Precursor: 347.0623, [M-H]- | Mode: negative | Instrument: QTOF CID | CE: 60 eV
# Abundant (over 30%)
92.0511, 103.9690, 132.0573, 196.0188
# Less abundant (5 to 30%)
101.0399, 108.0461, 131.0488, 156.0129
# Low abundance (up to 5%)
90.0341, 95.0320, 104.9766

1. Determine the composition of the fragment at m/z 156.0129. C6H6NO2S-
2. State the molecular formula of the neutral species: C15H13FN4O3S
3. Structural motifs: aniline nitrogen, sulfonamide, benzene ring, pyridine, aryl fluoride
4. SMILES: Cc1ccc(S(=O)(=O)Nc2nnc(-c3cc(F)ccc3C)o2)cn1
